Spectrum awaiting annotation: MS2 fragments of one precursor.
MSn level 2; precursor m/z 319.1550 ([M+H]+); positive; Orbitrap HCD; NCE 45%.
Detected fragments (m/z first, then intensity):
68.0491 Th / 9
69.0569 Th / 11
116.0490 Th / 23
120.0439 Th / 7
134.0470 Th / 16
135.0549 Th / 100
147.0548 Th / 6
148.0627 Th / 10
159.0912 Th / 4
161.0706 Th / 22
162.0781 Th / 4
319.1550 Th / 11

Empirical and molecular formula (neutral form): C19H18N4O
What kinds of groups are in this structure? tertiary amine; aniline nitrogen; nitrile; benzene ring; piperazine
Candidate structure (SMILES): N#Cc1cccc(CN2CCN(c3nc4ccccc4o3)CC2)c1
Which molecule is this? 3-{[4-(1,3-benzoxazol-2-yl)piperazin-1-yl]methyl}benzonitrile
